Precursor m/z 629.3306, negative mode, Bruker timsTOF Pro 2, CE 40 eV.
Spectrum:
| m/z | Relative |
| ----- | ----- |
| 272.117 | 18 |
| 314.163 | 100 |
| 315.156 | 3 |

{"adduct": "[2M-H]-", "formula": "C16H21N5O2", "smiles": "CC(C)n1cnnc1C1CCN(C(=O)c2cncc(O)c2)CC1"}
